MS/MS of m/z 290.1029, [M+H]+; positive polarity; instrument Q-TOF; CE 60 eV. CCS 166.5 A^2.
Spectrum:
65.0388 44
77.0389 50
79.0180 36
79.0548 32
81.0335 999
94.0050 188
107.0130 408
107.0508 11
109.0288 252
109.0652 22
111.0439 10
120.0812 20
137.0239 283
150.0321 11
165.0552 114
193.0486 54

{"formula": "C15H15NO5", "precursor_ion": "C15H16NO5+", "fragments": "165.0552 C9H9O3+; 137.0239 C7H5O3+; 109.0288 C6H5O2+; 107.0130 C6H3O2+; 81.0335 C5H5O+", "smiles": "COc1cc(C(=O)NCc2ccco2)cc2c1OCCO2"}
